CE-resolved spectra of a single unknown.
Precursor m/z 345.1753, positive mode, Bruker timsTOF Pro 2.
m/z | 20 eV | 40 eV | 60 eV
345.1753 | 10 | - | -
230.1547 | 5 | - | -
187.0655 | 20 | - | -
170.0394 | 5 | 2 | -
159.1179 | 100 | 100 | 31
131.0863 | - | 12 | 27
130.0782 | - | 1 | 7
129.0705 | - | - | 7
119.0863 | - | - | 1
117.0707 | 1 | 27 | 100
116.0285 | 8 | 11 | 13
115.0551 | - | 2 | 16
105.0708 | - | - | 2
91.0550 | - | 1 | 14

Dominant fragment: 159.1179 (C12H15+) at low energy, 117.0707 (C9H9+) at high energy.
1. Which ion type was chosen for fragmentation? [M+H]+
2. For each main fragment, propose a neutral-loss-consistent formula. 187.0655 C6H11N4OS+, 159.1179 C12H15+, 131.0863 C10H11+, 117.0707 C9H9+, 116.0285 C3H6N3S+, 115.0551 C9H7+, 91.0550 C7H7+
3. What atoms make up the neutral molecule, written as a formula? C18H24N4OS
4. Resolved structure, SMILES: Cc1nnc(SCCC(=O)NC(C)c2ccc3c(c2)CCCC3)[nH]1
